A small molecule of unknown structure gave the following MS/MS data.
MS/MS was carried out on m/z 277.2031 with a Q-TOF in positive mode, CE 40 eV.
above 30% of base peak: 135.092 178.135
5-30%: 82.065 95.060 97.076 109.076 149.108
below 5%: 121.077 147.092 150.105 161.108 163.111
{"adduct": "[M+H]+", "formula": "C15H24N4O", "smiles": "Cc1cc(C2CCCN(CC(=O)NCC3CC3)C2)n[nH]1"}
